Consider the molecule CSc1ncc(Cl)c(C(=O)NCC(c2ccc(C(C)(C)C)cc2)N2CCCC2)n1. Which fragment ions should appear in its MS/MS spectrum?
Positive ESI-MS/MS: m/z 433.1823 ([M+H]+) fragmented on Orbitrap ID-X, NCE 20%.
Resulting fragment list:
72.0804 319 C4H10N+
147.1164 72 C11H15+
306.0461 33 C14H13ClN3OS+
362.1082 999 C18H21ClN3OS+
433.1821 322 C22H30ClN4OS+
